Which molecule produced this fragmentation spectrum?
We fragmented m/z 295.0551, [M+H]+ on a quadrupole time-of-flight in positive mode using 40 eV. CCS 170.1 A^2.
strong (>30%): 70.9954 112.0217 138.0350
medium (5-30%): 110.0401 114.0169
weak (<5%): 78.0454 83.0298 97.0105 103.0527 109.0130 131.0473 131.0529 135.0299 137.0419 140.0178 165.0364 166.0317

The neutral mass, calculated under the [M+H]+ assumption, is 295.0551 - 1.0073 = 294.0478 Da.
Of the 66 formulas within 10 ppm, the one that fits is C13H11FN2O3S (+1.3 ppm, RDBE 9).
Top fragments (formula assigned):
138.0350 C7H5FNO+, loss of C6H7NO2S
112.0217 C5H6NS+, loss of C8H6FNO3
110.0401 C6H5FN+, loss of C7H7NO3S
Substructures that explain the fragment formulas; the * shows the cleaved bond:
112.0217 *Cc1csc(C)n1
110.0401 *Nc1ccc(*)c(F)c1
Assigned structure Cc1nc(CC(=O)Nc2ccc(C(=O)O)c(F)c2)cs1; molecular formula C13H11FN2O3S.
